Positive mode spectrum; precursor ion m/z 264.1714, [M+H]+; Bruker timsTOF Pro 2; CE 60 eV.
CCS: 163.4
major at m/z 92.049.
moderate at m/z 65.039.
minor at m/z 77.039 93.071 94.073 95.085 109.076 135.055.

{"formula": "C14H21N3O2", "groups": "alcohol, urea, pyridine", "smiles": "O=C(NCc1ccccn1)NCC1(O)CCCCC1", "name": "3-[(1-hydroxycyclohexyl)methyl]-1-[(pyridin-2-yl)methyl]urea"}
